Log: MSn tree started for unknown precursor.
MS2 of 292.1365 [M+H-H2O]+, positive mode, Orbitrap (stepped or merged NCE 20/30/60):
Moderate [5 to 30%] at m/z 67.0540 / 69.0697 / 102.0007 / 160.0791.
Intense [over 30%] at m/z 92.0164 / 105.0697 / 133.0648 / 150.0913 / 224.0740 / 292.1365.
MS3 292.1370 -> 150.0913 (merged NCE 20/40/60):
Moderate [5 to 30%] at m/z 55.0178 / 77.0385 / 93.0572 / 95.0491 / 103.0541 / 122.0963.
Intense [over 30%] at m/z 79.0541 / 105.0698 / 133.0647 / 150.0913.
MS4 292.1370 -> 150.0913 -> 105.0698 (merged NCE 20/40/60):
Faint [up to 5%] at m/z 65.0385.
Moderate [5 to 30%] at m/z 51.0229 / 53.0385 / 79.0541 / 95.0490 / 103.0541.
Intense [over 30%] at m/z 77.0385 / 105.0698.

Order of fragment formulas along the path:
C16H22NO2S+ -(C7H10OS)-> C9H12NO+ -(CH3NO)-> C8H9+
{"formula": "C16H23NO3S", "smiles": "O=C(CSC1CCCC1)NCC1(O)CCCc2occc21"}
